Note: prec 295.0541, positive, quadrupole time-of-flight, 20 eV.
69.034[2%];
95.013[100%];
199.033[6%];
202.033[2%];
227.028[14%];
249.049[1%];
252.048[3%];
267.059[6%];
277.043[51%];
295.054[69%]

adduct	[M+H]+
neutral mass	294.0463
candidate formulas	C16H7F5 (+0.1 ppm), C16H10N2O2S (+1.8 ppm), C13H8F6O (-3.8 ppm), C13H14N2O2S2 (-9.7 ppm); 65 CHNOPSFCl formulas within 10 ppm
formula	C16H10N2O2S
fragments	277.043 C16H9N2OS+, 267.059 C15H11N2OS+, 227.028 C12H7N2OS+, 199.033 C11H7N2S+, 95.013 C5H3O2+
smiles	N#Cc1cc(-c2ccccc2)sc1NC(=O)c1ccco1
